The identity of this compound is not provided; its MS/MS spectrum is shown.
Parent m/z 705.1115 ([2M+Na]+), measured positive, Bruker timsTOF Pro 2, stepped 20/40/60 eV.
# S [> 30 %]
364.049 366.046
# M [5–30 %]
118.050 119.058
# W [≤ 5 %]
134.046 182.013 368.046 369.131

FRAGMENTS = 364.049 C14H16ClN3NaO3S+; 119.058 C5H8N2Na+
FORMULA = C14H16ClN3O3S
RDBE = 8
SMILES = Cc1nc(S(=O)(=O)N2CC(C)Oc3c(Cl)cccc32)cn1C
